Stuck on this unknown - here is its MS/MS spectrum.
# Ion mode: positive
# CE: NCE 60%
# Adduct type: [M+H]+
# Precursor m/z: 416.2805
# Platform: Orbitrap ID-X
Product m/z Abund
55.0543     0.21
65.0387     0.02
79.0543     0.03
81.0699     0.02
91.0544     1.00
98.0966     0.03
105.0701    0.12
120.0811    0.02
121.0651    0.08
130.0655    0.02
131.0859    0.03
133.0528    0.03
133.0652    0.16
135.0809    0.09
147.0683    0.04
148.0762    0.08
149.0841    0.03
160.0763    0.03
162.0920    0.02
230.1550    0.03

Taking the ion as [M+H]+, the neutral mass is 416.2805 - 1.0073 = 415.2732 Da.
Of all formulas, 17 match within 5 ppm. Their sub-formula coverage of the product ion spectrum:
C18H37N7O2S +0.7 ppm, 96%
C25H37NO4 +2.3 ppm, 100%
C23H34FN5O -3.6 ppm, 100%
C19H38N5O3P +4.8 ppm, 96%
Parsimony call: C25H37NO4 (+2.3 ppm, RDBE 8) beats C23H34FN5O, which covers the fragments equally but needs more heteroatom kinds.
Product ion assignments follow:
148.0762 C9H10NO+, loss of C16H28O3
135.0809 C9H11O+, loss of C16H27NO3
133.0652 C9H9O+, loss of C16H29NO3
121.0651 C8H9O+, loss of C17H29NO3
105.0701 C8H9+, loss of C17H29NO4
91.0544 C7H7+, loss of C18H31NO4; benzyl/tropylium
55.0543 C4H7+, loss of C21H31NO4
Each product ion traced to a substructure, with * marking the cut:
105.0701 *CCc1ccccc1
91.0544 *Cc1ccccc1
On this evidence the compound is salmeterol (C25H37NO4), SMILES OCc1cc(C(O)CNCCCCCCOCCCCc2ccccc2)ccc1O.
What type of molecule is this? Benzene and substituted derivatives / Benzyl alcohols
